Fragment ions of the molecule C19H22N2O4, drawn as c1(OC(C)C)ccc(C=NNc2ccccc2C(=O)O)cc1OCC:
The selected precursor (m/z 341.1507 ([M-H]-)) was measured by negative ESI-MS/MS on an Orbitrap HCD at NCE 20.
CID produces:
298.0937:999 341.1484:679 92.0497:372 254.1042:90 135.0315:80 162.0548:62 136.0393:46 269.0549:41
